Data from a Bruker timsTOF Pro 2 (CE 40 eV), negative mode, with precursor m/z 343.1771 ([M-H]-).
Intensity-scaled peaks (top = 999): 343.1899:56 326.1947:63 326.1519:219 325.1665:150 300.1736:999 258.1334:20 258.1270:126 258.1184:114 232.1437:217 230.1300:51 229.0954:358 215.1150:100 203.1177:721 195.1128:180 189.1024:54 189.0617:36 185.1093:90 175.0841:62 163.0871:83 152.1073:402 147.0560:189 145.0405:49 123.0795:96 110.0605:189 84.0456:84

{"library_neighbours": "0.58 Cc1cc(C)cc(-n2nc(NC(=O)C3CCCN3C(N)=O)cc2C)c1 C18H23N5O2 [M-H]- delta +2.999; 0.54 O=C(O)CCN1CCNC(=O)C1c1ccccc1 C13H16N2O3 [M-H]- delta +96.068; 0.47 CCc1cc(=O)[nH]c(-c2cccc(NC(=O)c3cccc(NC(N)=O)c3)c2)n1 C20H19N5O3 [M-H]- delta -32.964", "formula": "C18H24N4O3", "fragments": "300.1736 C17H22N3O2-, 203.1177 C12H15N2O-, 152.1073 C9H14NO-", "groups": "amide; urea; benzene ring; piperidine", "name": "N-{[3-(carbamoylamino)phenyl]methyl}-1-cyclopropanecarbonylpiperidine-3-carboxamide", "smiles": "NC(=O)Nc1cccc(CNC(=O)C2CCCN(C(=O)C3CC3)C2)c1"}
